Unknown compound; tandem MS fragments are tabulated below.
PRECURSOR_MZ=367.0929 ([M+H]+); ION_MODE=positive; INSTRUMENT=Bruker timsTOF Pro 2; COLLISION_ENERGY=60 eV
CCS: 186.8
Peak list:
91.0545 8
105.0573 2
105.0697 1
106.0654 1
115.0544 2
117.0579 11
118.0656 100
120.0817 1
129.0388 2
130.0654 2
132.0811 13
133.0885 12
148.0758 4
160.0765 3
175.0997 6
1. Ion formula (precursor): C17H17F2N2O3S+
2. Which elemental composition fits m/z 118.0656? C8H8N+
3. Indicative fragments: 91.0545 = benzyl/tropylium
4. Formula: C17H16F2N2O3S
5. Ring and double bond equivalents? 10
6. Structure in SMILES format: CC(=O)N1c2ccc(S(=O)(=O)Nc3ccc(F)c(F)c3)cc2CC1C
